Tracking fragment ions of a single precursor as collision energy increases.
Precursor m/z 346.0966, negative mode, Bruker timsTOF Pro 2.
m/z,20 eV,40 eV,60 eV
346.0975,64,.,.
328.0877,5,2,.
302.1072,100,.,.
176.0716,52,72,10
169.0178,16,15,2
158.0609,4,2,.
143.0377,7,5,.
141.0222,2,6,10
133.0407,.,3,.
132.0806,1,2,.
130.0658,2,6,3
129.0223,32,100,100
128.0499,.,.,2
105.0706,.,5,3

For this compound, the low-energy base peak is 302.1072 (C16H17ClN3O-) and the high-energy base peak is 129.0223 (C5H6ClN2-).
1. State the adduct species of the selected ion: [M-H]-
2. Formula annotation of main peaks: 302.1072 C16H17ClN3O-, 176.0716 C10H10NO2-, 169.0178 C7H6ClN2O-, 141.0222 C6H6ClN2-, 129.0223 C5H6ClN2-
3. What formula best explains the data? C17H18ClN3O3
4. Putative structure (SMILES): Cc1nn(CC(=O)N2Cc3ccccc3CC2C(=O)O)c(C)c1Cl
